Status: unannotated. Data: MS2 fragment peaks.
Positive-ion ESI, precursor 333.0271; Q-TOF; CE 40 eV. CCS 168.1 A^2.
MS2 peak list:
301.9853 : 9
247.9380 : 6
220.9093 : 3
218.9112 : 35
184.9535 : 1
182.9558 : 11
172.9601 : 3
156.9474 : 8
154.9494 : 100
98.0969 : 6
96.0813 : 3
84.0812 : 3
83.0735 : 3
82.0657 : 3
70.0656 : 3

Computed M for [M+H]+: 333.0271 - 1.0073 = 332.0198
Elemental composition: C12H17BrN2O2S, +1.2 ppm, RDBE 5.
Assign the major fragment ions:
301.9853 C11H13BrNO2S+, loss of methylamine (CH5N)
247.9380 C7H7BrNO2S+, loss of C5H11N
218.9112 C6H4BrO2S+, loss of C6H14N2
154.9494 C6H4Br+, loss of C6H14N2O2S
98.0969 C6H12N+, loss of C6H6BrNO2S
84.0812 C5H10N+, loss of C7H8BrNO2S
Answer: C12H17BrN2O2S, CNCC1CCCN1S(=O)(=O)c1cccc(Br)c1
